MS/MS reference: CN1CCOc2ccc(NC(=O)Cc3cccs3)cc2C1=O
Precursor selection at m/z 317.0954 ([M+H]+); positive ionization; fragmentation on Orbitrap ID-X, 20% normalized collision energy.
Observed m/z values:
{m/z 99.026: 5; m/z 193.097: 11; m/z 219.076: 13; m/z 317.095: 100}
